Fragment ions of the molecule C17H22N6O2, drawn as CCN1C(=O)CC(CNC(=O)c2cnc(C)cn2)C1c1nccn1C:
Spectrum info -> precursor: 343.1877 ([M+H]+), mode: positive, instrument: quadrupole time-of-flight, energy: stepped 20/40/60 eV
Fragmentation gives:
DOMINANT (above 30% of base peak): 124.0761 [C7H10NO+]; 343.1884 [C17H23N6O2+]
INTERMEDIATE (5-30%): 83.0611 [C4H7N2+]; 96.0447 [C5H6NO+]; 121.0764 [C7H9N2+]; 133.0764 [C8H9N2+]; 149.0715 [C8H9N2O+]; 161.0716 [C9H9N2O+]; 194.1297 [C10H16N3O+]; 206.1294 [C11H16N3O+]; 280.1201 [C15H14N5O+]; 298.1304 [C15H16N5O2+]
MINOR (below 5%): 68.0503 [C4H6N+]; 93.0451 [C5H5N2+]; 96.0812 [C6H10N+]; 135.0921 [C8H11N2+]
Ion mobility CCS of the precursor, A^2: 182.5
